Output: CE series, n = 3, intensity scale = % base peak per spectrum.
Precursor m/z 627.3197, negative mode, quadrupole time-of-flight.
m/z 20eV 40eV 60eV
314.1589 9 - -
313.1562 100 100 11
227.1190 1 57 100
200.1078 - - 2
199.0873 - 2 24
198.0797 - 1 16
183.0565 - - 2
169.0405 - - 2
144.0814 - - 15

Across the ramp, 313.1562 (C18H21N2O3-) is the base peak at the low end and 227.1190 (C14H15N2O-) at the high end.
ADDUCT	[2M-H]-
FRAGMENTS	313.1562 C18H21N2O3-, 227.1190 C14H15N2O-, 199.0873 C12H11N2O-, 198.0797 C12H10N2O-, 144.0814 C10H10N-
FORMULA	C18H22N2O3
SMILES	CCn1cc(C(=O)N(CC(C)C(=O)O)C2CC2)c2ccccc21
